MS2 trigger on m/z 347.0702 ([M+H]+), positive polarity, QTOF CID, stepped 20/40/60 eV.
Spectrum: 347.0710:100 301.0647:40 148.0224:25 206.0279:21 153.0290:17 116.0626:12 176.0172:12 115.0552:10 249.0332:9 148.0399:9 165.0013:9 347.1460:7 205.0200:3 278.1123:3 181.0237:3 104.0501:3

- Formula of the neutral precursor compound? C16H14N2O5S
- Structure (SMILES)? O=C(NC(C(=O)O)C1CC1)c1cnc(-c2ccc3c(c2)OCO3)s1
